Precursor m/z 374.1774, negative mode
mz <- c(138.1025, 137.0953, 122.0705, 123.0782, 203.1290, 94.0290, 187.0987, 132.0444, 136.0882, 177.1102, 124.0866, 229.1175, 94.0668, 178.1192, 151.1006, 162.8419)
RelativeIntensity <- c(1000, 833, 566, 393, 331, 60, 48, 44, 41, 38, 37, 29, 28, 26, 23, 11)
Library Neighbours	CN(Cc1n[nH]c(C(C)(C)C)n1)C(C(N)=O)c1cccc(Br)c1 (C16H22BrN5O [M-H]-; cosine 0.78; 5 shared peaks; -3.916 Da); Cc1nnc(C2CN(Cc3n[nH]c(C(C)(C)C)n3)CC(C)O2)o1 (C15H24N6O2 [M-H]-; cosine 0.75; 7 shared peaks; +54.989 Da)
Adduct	[M+Cl]-
Neutral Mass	339.2071
Candidate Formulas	C13H27F2N5O3 (-0.6 ppm), C16H26FN5O2 (+2.8 ppm), C15H34ClN3OS (-9.2 ppm), C14H25F4N5 (+10.0 ppm); 22 CHNOPSFCl formulas within 10 ppm
Formula	C16H26FN5O2
Fragments	203.1290 C11H15N4-; 138.1025 C7H12N3-; 122.0705 C6H8N3-
Smiles	CC(C)(C)c1nc(CN2CC(F)CC2C(=O)N2CCOCC2)n[nH]1
Instrument	Bruker timsTOF Pro 2
Collision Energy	60 eV
Ccs	189.5
